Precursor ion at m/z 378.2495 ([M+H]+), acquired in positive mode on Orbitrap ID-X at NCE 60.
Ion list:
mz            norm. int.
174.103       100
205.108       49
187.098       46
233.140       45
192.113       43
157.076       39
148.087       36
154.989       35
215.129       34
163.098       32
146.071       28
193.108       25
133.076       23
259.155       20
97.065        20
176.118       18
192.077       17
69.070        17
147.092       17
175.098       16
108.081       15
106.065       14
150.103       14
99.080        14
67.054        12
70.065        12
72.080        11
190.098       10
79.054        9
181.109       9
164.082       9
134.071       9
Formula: C19H31N5O3
Smiles: CNC(=O)c1nc(C)c(C)c(N2CCC(NCC3(OC)CCOCC3)C2)n1
